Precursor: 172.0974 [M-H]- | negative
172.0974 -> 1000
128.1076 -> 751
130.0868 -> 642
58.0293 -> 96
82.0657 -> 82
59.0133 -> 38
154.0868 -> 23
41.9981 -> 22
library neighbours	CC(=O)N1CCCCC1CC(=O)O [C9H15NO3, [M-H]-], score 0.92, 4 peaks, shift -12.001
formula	C8H15NO3
fragments	130.0868 C6H12NO2-, 128.1076 C7H14NO-, 82.0657 C5H8N-, 59.0133 C2H3O2-, 58.0293 C2H4NO-
neutral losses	C2H2O (ketene) to 130.0868, CO2 (carbon dioxide) to 128.1076
groups	carboxylic acid, amide
smiles	CC(=O)NCCCCCC(=O)O
name	6-Acetamidohexanoic acid
instrument	Orbitrap ID-X
collision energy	NCE 20%
